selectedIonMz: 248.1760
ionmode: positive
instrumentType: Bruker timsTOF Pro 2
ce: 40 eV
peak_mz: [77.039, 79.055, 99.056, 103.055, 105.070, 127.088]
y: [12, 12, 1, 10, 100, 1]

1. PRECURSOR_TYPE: [M+H]+
2. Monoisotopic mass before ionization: 247.1685
3. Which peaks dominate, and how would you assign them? 105.070 C8H9+, 79.055 C6H7+, 77.039 C6H5+
4. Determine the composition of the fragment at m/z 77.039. C6H5+
5. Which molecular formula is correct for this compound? C14H21N3O
6. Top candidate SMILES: Cc1ccccc1CNC1CCN(C(N)=O)CC1
